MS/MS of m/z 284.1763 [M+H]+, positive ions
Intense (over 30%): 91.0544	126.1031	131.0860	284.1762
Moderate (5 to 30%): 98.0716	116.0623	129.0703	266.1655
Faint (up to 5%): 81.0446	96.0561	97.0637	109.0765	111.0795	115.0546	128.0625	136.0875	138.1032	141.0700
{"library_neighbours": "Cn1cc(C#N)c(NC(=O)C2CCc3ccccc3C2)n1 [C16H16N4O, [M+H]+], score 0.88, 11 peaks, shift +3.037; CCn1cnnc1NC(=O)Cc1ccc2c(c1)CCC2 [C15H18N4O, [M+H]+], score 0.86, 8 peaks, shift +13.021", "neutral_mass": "283.1685", "candidate_formulas": "C17H21N3O (+2.0 ppm), C12H21F4N3 (+6.6 ppm), C12H27FNO3P (-7.9 ppm), C13H27ClFNO2 (-8.5 ppm), C14H25N3OS (-9.9 ppm); 15 CHNOPSFCl formulas within 10 ppm", "formula": "C17H21N3O", "rdbe": "9", "smiles": "CCc1n[nH]c(NC(=O)C2CCc3ccccc3C2)c1C", "name": "N-(3-ethyl-4-methyl-1H-pyrazol-5-yl)-1,2,3,4-tetrahydronaphthalene-2-carboxamide", "instrument": "Bruker timsTOF Pro 2", "collision_energy": "20/40/60 eV combined", "ccs": "167.8"}
